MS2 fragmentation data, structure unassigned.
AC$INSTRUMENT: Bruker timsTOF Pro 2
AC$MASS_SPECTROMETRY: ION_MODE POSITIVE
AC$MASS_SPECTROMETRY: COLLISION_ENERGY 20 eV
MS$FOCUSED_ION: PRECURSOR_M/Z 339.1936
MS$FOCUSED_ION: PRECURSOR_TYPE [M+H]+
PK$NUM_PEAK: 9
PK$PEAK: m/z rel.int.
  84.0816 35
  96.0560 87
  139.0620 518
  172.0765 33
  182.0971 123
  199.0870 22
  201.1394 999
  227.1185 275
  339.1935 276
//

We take [M+H]+, so the intact neutral weighs 339.1936 - 1.0073 = 338.1863 Da.
Exam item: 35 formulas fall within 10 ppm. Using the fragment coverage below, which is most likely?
C15H23FN6O2 -1.0 ppm, 78%
C18H22N6O +2.4 ppm, 98%
C16H27N4O2P -2.5 ppm, 78%
C17H27ClN4O -3.0 ppm, 77%
C15H26N6OS -7.6 ppm, 78%
Assigned: C18H22N6O; ppm error +2.4; rings + double bonds 11.
Interpreting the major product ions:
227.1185 C14H15N2O+, loss of C4H8N4
201.1394 C13H17N2+, loss of C5H6N4O
182.0971 C13H12N+, loss of C5H11N5O
139.0620 C5H7N4O+, loss of C13H16N2
96.0560 C4H6N3+, loss of C14H17N3O
84.0816 C5H10N+, loss of C13H13N5O; tetrahydropyridinium (piperidine type)
The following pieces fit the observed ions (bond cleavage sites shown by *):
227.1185 *C(=O)N1CCC(c2c[nH]c3ccccc23)CC1
201.1394 *N1CCC(c2c[nH]c3ccccc23)CC1
182.0971 *CCC(CC*)c1c[nH]c2ccccc12
139.0620 *C(=O)NCc1ncn(C)n1
Solution: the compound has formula C18H22N6O and SMILES C1(c2c[nH]c3ccccc23)CCN(C(=O)NCc2ncn(C)n2)CC1.
